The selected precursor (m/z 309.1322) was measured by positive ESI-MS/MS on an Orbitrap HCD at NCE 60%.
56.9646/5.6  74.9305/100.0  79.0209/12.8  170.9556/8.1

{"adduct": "[M+Na]+", "formula": "C15H18N4O2", "rdbe": "9"}
